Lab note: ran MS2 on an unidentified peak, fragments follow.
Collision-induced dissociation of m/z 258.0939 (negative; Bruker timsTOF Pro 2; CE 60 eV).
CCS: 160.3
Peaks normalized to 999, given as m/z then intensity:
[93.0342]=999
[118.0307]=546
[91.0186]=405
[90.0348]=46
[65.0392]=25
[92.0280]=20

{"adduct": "[M-H]-", "formula": "C15H14FNO2", "rdbe": "9", "groups": "amide, phenol, benzene ring, aryl fluoride", "name": "N-[2-(4-fluorophenyl)ethyl]-2-hydroxybenzamide", "smiles": "O=C(NCCc1ccc(F)cc1)c1ccccc1O"}
